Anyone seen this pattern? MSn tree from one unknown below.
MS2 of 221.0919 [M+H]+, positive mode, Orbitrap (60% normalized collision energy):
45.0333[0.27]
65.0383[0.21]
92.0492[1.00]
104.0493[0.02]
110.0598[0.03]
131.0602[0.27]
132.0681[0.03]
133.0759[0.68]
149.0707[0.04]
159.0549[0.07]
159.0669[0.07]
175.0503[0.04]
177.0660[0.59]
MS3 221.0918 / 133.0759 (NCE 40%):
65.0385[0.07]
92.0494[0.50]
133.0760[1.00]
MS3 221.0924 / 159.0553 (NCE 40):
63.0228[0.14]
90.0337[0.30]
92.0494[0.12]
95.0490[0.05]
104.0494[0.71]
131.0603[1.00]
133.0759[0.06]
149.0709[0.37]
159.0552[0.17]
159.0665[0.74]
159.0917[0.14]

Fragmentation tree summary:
C11H13N2O3+, minus C3H4O3 gives C8H9N2+
C11H13N2O3+, minus C2H6O2 gives C9H7N2O+
What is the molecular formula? C11H12N2O3. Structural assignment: Cc1nc2cc(C(=O)O)ccc2n1CCO.
